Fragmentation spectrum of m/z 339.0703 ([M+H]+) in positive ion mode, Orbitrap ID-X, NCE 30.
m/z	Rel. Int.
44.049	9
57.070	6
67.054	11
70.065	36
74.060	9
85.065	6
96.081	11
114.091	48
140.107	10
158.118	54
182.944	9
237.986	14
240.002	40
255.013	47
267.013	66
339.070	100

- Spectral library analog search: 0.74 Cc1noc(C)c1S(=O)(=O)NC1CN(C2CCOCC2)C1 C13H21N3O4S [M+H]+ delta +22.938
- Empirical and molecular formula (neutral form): C15H19BrN2O2
- Proper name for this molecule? 3-bromo-N-[1-(oxan-4-yl)azetidin-3-yl]benzamide
- Compound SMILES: C(=O)(NC1CN(C2CCOCC2)C1)c1cccc(Br)c1
